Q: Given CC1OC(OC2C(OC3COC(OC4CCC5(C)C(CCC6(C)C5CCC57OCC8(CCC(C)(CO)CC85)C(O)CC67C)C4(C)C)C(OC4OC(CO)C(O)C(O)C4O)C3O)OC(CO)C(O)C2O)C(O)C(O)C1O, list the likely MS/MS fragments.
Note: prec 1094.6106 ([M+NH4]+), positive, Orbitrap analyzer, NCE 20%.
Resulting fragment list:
moz 279.1074 | I 100 | annotation C11H19O8+
moz 309.1182 | I 49 | annotation C12H21O9+
moz 457.3674 | I 38 | annotation C30H49O3+
moz 129.0542 | I 37 | annotation C6H9O3+
moz 243.0863 | I 27 | annotation C11H15O6+
moz 295.1024 | I 25 | annotation C11H19O9+
moz 147.0649 | I 24 | annotation C6H11O4+
moz 85.0280 | I 23 | annotation C4H5O2+
moz 273.0968 | I 23 | annotation C12H17O7+
moz 439.3577 | I 22 | annotation C30H47O2+
moz 225.0757 | I 20
moz 259.0811 | I 18 | annotation C11H15O7+
moz 421.3466 | I 14 | annotation C30H45O+
moz 115.0386 | I 13 | annotation C5H7O3+
moz 261.0966 | I 13 | annotation C11H17O7+
moz 145.0495 | I 11 | annotation C6H9O4+
